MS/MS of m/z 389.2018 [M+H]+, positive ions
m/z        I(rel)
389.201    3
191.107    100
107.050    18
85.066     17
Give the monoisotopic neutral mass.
388.1933
Predicted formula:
C20H28N4O2S
Which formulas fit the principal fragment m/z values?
191.107 C12H15O2+, 107.050 C7H7O+, 85.066 C5H9O+
Which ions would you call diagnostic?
107.050 = hydroxybenzyl
What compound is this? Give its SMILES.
Cc1nsc(N2CCCN(Cc3ccc(OCC4CCCO4)cc3)CC2)n1
MS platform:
Bruker timsTOF Pro 2
Which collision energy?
20 eV
Collision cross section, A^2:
195.7
